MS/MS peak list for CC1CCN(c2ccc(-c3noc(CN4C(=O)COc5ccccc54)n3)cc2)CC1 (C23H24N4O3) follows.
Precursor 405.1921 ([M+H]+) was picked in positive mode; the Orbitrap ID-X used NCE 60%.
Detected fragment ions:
# abundant (> 30 %)
335.1138 [C18H15N4O3+] / 201.1385 / 131.0603 [C8H7N2+]
# less abundant (5–30 %)
405.1918 [C23H25N4O3+] / 257.1522 / 217.1337 / 216.1497 [C13H18N3+] / 200.0818 [C11H10N3O+] / 187.0739 [C10H9N3O+] / 162.0549 [C9H8NO2+] / 160.0392 [C9H6NO2+] / 146.0711 [C8H8N3+] / 145.0759 / 134.0599 [C8H8NO+] / 55.0542 [C4H7+]
# low abundance (≤ 5 %)
57.0698 [C4H9+]
